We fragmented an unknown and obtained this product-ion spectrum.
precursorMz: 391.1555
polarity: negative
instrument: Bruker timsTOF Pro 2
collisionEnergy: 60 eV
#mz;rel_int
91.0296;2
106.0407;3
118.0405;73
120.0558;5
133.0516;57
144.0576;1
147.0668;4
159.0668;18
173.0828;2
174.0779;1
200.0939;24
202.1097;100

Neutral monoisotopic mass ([M+HCOO]-): 391.1555 - 44.9982 = 346.1573 Da
Of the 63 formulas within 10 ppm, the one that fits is C16H22N6OS (-0.8 ppm, RDBE 9).
Fragment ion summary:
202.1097 C10H12N5-, loss of C7H11NO3S
200.0939 C10H10N5-, loss of C7H13NO3S
147.0668 C7H7N4-, loss of C10H16N2O3S
133.0516 C6H5N4-, loss of C11H18N2O3S
120.0558 C6H6N3-, loss of C11H17N3O3S
118.0405 C6H4N3-, loss of C11H19N3O3S
So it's n1ccn2nc(NC3CCN(C(=O)NC4CSC(C)C4)C3)ccc12, which fits C16H22N6OS.
